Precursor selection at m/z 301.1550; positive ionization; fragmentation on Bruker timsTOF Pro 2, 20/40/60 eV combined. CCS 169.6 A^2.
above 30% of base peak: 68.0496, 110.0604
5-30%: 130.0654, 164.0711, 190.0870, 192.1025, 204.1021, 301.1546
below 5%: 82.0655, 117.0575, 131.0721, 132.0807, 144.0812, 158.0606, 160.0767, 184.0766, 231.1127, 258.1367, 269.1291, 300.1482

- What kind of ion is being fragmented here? [M+H]+
- Molecular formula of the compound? C17H20N2O3
- Major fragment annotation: 204.1021 C12H14NO2+; 192.1025 C11H14NO2+; 190.0870 C11H12NO2+; 164.0711 C9H10NO2+; 160.0767 C10H10NO+; 130.0654 C9H8N+; 110.0604 C6H8NO+; 68.0496 C4H6N+
- Structural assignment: COC(=O)c1cccc2c1CCCN2Cc1c(C)noc1C
